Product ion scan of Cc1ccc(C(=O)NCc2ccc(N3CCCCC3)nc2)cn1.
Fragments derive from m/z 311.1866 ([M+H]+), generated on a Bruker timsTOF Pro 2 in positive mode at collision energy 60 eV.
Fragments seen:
Ion m/z	norm. int.	label
92.050	100	C6H6N+
106.065	33
107.061	66	C6H7N2+
119.061	50	C7H7N2+
120.045	58	C7H6NO+
133.077	43	C8H9N2+
137.071	39	C7H9N2O+
175.124	83	C11H15N2+
